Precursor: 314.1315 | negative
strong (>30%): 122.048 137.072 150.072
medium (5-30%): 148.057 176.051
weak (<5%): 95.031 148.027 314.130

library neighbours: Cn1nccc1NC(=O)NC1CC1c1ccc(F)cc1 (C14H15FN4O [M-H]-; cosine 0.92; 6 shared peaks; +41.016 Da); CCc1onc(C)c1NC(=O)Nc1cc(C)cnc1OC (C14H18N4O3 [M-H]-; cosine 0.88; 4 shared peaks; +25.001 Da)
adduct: [M-H]-
formula: C17H18FN3O2
name: 3-[(1R,2S)-2-(3-fluorophenyl)cyclopropyl]-1-(6-methoxy-2-methylpyridin-3-yl)urea
smiles: COc1ccc(NC(=O)NC2CC2c2cccc(F)c2)c(C)n1
instrument: Bruker timsTOF Pro 2
collision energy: 20 eV
ccs: 193.4
